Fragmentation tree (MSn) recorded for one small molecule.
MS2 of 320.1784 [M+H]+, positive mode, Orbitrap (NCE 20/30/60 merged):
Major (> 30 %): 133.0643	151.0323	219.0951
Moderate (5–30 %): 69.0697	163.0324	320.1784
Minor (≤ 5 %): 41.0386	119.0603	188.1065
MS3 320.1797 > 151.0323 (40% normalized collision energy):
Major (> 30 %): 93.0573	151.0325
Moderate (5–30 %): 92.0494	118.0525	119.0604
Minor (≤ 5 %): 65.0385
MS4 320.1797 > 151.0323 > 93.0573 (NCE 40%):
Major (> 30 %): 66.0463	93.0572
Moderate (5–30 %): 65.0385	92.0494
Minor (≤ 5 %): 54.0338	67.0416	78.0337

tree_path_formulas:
C17H26N3OS+ -(C10H19NO)-> C7H7N2S+ -(CNS)-> C6H7N+
Identify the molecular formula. C17H25N3OS. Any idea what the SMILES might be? CCCCC(=O)NC(=S)Nc1ccccc1N1CCCCC1.
